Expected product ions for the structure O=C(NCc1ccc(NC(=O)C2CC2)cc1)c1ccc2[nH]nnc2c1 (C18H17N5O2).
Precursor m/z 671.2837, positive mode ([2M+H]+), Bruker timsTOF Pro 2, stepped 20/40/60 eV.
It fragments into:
- strong, 30-100%: 336.147 [C18H18N5O2+] 174.092 [C11H12NO+] 106.066 [C7H8N+]
- medium, 5-30%: 162.092 [C10H12NO+] 308.140
- weak, 0-5%: 175.061 [C8H7N4O+]
CCS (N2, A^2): 258.7
